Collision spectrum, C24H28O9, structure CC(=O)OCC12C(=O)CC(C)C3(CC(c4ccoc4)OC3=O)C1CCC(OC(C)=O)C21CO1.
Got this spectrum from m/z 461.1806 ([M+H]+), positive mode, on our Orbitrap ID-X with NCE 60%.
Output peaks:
67.054	40
69.033	37
81.033	100
91.054	34
95.049	66
105.070	37
117.070	32
129.070	36
133.065	47
141.070	25
143.086	59
145.101	26
155.086	41
167.086	31
169.101	43
171.081	31
179.086	29
181.101	25
183.081	54
185.096	30
